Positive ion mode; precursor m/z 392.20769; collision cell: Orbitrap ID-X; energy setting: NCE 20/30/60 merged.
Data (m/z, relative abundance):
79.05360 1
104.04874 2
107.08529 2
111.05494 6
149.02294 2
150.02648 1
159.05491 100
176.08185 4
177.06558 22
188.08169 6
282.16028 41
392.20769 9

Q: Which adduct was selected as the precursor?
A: [M+H]+
Q: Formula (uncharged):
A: C22H25N5O2
Q: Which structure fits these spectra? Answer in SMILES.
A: C(Oc1ncc(C)cn1)C12CCCC1CN(C(=O)c1nn(C)c3ccccc13)C2
Q: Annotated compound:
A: 3-(3a-{[(5-methylpyrimidin-2-yl)oxy]methyl}-octahydrocyclopenta[c]pyrrole-2-carbonyl)-1-methyl-1H-indazole
